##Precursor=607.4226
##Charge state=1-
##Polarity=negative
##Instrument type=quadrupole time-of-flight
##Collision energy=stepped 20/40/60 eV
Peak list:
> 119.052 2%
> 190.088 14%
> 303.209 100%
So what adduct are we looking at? [2M-H]-
Neutral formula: C18H28N2O2
Which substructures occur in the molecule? phenol, urea, benzene ring, long alkyl chain
What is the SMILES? CC(CCc1ccc(O)cc1)NC(=O)N1CCCCCCC1
What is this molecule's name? N-[4-(4-hydroxyphenyl)butan-2-yl]azocane-1-carboxamide
